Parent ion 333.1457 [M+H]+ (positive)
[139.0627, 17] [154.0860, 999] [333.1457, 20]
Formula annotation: C17H20N2O5
Annotated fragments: 154.0860 C8H12NO2+
What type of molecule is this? Benzenoids / Benzene and substituted derivatives
Annotated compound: 1,3-bis(2,4-dimethoxyphenyl)urea
Structure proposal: COc1ccc(NC(=O)Nc2ccc(OC)cc2OC)c(OC)c1
Instrument: Orbitrap ID-X
Energy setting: 20% (normalized)
